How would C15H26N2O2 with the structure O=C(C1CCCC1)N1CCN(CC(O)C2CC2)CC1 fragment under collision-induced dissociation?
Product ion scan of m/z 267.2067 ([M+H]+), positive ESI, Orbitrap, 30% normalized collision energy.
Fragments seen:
tall (over 30%): 69.0698 [C5H9+] 153.1385 [C9H17N2+] 249.1961 [C15H25N2O+]
medium (5 to 30%): 97.0646 [C6H9O+] 166.1225 [C10H16NO+] 171.1491 [C9H19N2O+] 206.1539 [C13H20NO+] 267.2067 [C15H27N2O2+]
